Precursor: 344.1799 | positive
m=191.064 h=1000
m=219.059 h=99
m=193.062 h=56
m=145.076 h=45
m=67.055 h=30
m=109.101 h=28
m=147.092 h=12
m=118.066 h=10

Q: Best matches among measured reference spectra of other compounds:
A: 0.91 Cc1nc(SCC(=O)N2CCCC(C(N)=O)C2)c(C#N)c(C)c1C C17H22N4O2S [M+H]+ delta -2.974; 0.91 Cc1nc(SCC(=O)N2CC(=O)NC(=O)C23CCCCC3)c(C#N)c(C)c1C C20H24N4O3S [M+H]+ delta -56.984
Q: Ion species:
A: [M+H]+
Q: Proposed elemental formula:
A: C19H25N3OS
Q: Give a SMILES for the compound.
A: Cc1nc(SCC(=O)NCCC2=CCCCC2)c(C#N)c(C)c1C
Q: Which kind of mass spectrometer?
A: Bruker timsTOF Pro 2
Q: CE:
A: 40 eV
Q: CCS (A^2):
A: 190.7
